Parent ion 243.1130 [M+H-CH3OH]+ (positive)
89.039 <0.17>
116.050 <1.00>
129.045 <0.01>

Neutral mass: 274.1317
Molecular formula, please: C15H18N2O3
What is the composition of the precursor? C14H15N2O2+
Product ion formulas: 116.050 C8H6N+; 89.039 C7H5+
2D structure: COCC1(C(=O)O)CCCN1Cc1ccc(C#N)cc1
MS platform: Bruker timsTOF Pro 2
CE: 40 eV
CCS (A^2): 157.9
